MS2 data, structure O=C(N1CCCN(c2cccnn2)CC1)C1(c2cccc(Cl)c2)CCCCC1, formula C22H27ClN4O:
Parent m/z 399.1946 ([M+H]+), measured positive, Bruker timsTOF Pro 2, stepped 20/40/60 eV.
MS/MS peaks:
mz,intensity
81.0706,7
108.0564,3
122.0720,8
125.0157,90
136.0874,9
151.0315,8
162.1032,3
179.1296,48
193.0784,25
399.1960,100
Ion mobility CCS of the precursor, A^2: 186.0
